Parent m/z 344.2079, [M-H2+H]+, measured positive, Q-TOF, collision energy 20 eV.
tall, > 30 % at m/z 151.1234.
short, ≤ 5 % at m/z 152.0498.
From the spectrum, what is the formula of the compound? C18H27N5O2
Which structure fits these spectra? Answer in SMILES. CCC(CC)n1ccc(CN2CC3COCC3(c3nnc(C)o3)C2)n1
